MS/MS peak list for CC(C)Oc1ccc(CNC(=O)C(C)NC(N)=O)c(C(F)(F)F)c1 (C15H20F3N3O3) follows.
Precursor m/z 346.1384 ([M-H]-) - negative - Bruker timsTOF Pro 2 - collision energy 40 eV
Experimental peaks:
TALL [30-100%] at m/z 149.029 160.013 177.026 203.069 [C10H10F3O-].
MEDIUM [5-30%] at m/z 149.034 157.016 160.018 200.058.
SHORT [0-5%] at m/z 161.033 192.081 303.134 [C14H18F3N2O2-].
Ion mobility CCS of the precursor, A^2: 184.6
